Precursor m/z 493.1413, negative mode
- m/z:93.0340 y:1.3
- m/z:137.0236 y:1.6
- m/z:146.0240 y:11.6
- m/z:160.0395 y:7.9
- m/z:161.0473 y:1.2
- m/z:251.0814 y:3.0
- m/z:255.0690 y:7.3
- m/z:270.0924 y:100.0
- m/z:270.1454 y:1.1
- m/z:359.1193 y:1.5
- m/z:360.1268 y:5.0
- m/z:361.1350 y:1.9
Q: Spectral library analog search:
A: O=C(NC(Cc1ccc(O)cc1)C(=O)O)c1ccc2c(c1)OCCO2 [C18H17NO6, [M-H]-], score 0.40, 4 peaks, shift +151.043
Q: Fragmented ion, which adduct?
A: [M+HCOO]-
Q: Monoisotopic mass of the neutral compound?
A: 448.1435
Q: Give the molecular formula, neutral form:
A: C25H21FN2O5
Q: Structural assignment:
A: C(=O)(COc1cccc2c1CCN(Cc1ccc(F)cc1)C2=O)Nc1ccc2c(c1)OCO2
Q: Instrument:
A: Orbitrap ID-X
Q: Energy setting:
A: NCE 60
